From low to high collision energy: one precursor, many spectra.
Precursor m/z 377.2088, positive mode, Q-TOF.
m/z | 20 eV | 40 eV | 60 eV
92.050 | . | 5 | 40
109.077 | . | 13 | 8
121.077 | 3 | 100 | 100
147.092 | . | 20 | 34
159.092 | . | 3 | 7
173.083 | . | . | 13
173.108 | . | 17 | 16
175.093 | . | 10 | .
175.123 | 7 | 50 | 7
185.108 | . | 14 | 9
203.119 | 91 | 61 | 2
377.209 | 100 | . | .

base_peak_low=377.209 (C21H25N6O+); base_peak_high=121.077 (C7H9N2+)
Identify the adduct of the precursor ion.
[M+H]+
Top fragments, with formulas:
203.119 C12H15N2O+, 185.108 C12H13N2+, 175.123 C11H15N2+, 173.108 C11H13N2+, 173.083 C9H9N4+, 147.092 C9H11N2+, 121.077 C7H9N2+, 109.077 C6H9N2+
Formula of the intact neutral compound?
C21H24N6O
Structure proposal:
Cc1ccc(N2CCC(C(=O)Nc3ccc(-c4ncn(C)n4)cc3)CC2)nc1
